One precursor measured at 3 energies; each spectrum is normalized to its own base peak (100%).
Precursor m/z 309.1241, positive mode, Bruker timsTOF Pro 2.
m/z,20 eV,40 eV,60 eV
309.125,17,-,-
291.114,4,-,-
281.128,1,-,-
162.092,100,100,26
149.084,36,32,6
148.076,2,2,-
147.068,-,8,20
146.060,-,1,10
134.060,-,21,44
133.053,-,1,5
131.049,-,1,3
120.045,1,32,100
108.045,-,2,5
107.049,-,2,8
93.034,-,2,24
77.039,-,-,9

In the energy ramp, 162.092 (C10H12NO+) starts as the base peak and 120.045 (C7H6NO+) ends as it.
{"adduct": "[M+H-NH3]+", "fragments": "162.092 C10H12NO+; 149.084 C9H11NO+; 147.068 C9H9NO+; 134.060 C8H8NO+; 120.045 C7H6NO+; 93.034 C6H5O+", "formula": "C18H19N3O3", "smiles": "C1C(C)Oc2ccccc2N1CC(=O)Nc1ccccc1C(N)=O", "name": "2-[2-(2-methyl-3,4-dihydro-2H-1,4-benzoxazin-4-yl)acetamido]benzamide"}
